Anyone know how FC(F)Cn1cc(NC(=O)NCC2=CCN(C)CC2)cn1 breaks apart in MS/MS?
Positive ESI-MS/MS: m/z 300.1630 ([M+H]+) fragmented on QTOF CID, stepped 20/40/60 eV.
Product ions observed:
big peaks (>30%) at m/z 257.1211 [C11H15F2N4O+] 300.1633 [C13H20F2N5O+].
mid-size peaks (5-30%) at m/z 174.0477 [C6H6F2N3O+] 84.0813 [C5H10N+] 110.0971 [C7H12N+].
small peaks (<5%) at m/z 154.0416 [C6H5FN3O+].
